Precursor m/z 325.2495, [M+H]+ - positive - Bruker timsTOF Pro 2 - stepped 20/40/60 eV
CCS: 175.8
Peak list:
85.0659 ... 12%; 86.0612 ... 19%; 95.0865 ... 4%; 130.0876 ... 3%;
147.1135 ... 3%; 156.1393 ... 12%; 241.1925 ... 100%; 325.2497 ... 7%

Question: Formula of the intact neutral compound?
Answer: C18H32N2O3
Question: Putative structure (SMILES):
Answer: CC(=O)N1CCN(CCOC2CCCCO2)CC12CCCCC2
